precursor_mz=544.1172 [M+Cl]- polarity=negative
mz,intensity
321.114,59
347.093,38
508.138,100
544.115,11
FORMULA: C26H19F4N5O2
FRAGMENTS: 508.138 C26H18F4N5O2-
SMILES: Cc1cnc(-c2ccc(-c3ccc(NC(=O)Nc4cccc(C(F)(F)F)c4)cc3F)c3c2C(=O)NC3)[nH]1
INSTRUMENT: Orbitrap ID-X
COLLISION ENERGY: NCE 15
